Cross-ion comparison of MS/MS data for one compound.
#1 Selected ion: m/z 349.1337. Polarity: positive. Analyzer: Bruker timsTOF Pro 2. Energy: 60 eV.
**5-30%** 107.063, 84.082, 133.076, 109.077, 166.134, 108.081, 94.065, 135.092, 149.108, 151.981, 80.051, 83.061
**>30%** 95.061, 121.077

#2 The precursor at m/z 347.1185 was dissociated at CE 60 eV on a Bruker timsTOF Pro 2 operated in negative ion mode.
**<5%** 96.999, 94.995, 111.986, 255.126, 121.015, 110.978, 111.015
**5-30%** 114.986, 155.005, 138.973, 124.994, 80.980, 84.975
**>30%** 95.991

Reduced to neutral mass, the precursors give 348.1264 from 349.1337 as [M+H]+; 348.1258 from 347.1185 as [M-H]-.
Q: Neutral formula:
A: C16H20N4O3S
Q: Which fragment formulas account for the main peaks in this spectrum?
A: from the [M-H]- precursor, 138.973 C5HNO2S-; 96.999 C4H3NS-; 95.991 C4H2NS-; 94.995 C5H3S-; 80.980 C4HS-
Q: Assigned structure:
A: COC(=O)c1csc(NC(=O)N2CCC(c3ccnn3C)CC2)c1
